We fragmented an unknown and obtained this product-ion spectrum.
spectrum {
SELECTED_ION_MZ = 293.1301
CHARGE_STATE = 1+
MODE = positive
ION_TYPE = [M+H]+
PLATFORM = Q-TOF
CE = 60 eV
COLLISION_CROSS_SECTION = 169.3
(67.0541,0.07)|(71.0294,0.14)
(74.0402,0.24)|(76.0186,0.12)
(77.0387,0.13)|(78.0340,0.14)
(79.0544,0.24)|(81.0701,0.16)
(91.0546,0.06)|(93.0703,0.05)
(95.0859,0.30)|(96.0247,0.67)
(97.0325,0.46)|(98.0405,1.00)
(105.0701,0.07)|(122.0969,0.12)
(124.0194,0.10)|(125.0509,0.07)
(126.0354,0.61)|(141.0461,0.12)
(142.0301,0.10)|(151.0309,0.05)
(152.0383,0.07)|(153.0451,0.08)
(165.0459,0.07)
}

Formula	C15H17FN2O3
Smiles	O=C(O)C1CC2CCCCC2N1C(=O)c1cncc(F)c1
